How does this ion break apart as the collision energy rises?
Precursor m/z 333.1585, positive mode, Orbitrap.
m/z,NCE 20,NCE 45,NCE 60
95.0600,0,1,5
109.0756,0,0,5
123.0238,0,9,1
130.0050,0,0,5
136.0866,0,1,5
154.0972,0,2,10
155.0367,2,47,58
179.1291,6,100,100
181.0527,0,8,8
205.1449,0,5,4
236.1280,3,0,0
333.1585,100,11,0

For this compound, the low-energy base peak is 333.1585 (C16H22ClN6+) and the high-energy base peak is 179.1291 (C9H15N4+).
Determine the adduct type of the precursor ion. [M+H]+. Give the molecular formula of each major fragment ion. 179.1291 C9H15N4+; 155.0367 C7H8ClN2+. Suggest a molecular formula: C16H21ClN6. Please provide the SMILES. C1CN(c2ccc(Cl)cn2)CCN1c1nc(C)cc(N(C)C)n1.
